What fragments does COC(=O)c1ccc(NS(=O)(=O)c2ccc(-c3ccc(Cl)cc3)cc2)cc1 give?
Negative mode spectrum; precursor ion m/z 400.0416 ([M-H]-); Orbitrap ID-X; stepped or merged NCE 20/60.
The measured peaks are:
• 400.041 [100] "C20H15ClNO4S-"
• 341.028 [6] "C18H12ClNO2S-"
• 336.080 [7]
• 280.053 [5]
• 277.066 [38]
• 276.059 [8]
• 264.057 [3]
• 250.993 [2] "C12H8ClO2S-"
• 208.989 [2]
• 203.027 [7]
• 163.022 [4]
• 150.056 [25] "C8H8NO2-"
• 149.048 [22] "C8H7NO2-"
• 135.028 [8]
• 122.025 [5]
• 91.043 [3] "C6H5N-"
